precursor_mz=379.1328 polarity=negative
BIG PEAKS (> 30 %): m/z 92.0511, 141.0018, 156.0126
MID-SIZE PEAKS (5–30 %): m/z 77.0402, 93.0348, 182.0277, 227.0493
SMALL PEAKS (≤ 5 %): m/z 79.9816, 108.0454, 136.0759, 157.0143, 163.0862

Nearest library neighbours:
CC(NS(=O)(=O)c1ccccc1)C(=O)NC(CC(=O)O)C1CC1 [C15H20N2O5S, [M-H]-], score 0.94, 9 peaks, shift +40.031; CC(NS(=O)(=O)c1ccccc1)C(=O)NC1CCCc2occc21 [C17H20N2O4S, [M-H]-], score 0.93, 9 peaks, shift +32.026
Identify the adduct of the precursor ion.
[M-H]-
Provide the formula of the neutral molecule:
C18H24N2O5S
Product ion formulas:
227.0493 C9H11N2O3S-; 182.0277 C8H8NO2S-; 156.0126 C6H6NO2S-; 141.0018 C6H5O2S-; 93.0348 C6H5O-; 92.0511 C6H6N-; 79.9816 H2NO2S-; 77.0402 C6H5-
What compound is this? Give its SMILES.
COC(=O)C1C2CCC(C2)C1NC(=O)C(C)NS(=O)(=O)c1ccccc1
Which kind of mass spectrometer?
Bruker timsTOF Pro 2
Which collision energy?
60 eV
CCS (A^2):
187.5
